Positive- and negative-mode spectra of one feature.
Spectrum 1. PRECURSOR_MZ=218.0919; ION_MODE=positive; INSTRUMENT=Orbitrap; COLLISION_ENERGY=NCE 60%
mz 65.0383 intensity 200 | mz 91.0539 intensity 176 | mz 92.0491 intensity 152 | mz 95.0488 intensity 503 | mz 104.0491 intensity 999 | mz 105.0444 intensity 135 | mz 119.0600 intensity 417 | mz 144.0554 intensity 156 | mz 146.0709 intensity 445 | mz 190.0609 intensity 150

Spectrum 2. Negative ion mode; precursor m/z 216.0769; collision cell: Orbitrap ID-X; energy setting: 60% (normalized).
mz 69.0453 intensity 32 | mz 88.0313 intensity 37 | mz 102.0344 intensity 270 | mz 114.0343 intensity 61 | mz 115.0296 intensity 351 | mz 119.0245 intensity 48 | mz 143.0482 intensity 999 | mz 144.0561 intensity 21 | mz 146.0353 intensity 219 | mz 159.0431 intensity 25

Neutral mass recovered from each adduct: 217.0846 from 218.0919 as [M+H]+, 217.0842 from 216.0769 as [M-H]-.
Which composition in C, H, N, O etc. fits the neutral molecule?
C11H11N3O2
What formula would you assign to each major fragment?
from the [M-H]- precursor, 143.0482 C8H5N3-; 88.0313 C7H4-
Which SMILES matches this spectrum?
CCn1cnnc1-c1ccc(C(=O)O)cc1
What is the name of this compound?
4-(4-ethyl-4H-1,2,4-triazol-3-yl)benzoic acid
